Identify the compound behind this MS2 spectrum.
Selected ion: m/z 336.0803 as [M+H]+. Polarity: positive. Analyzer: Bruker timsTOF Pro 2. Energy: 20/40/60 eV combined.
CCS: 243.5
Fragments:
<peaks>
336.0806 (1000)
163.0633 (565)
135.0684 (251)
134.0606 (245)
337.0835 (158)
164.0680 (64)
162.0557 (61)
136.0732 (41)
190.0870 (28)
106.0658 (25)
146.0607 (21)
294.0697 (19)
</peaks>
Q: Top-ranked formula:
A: C17H15ClFNO3
Q: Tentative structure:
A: C(COc1ccc(F)cc1Cl)Oc1ccc2c(c1)NC(=O)CC2
